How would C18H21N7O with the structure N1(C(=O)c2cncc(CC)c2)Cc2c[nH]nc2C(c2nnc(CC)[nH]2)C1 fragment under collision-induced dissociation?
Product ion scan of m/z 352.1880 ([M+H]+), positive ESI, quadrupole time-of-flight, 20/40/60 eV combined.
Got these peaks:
m/z | Abund
--- | ---
92.050 | 3
105.046 | 2
106.066 | 8
119.062 | 3
134.062 | 6
159.080 | 2
174.104 | 3
175.099 | 10
185.083 | 3
190.110 | 4
202.110 | 100
352.188 | 67
